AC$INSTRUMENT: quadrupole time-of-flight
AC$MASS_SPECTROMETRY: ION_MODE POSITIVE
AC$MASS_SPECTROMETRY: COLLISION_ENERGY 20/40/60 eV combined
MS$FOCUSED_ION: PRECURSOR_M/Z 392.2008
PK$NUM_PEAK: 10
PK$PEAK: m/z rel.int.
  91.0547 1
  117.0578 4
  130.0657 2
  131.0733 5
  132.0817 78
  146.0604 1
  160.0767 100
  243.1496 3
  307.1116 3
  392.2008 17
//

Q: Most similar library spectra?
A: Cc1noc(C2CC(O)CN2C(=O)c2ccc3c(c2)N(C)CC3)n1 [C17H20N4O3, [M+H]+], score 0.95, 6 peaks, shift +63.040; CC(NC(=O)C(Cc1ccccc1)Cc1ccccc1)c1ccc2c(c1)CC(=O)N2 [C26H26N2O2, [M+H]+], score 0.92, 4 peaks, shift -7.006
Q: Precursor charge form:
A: [M+H]+
Q: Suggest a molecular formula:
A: C20H29N3O3S
Q: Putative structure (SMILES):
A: CN1CCc2ccc(C(=O)N3CCCC(S(=O)(=O)NC4CCCC4)C3)cc21
